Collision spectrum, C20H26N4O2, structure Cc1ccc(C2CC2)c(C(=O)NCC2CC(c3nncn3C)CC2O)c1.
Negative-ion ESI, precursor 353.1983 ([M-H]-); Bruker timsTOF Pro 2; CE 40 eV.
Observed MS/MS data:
strong (>30%): 174.0919
medium (5-30%): 83.0492 148.0878
weak (<5%): 119.0521 353.1976
Ion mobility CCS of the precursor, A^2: 188.3
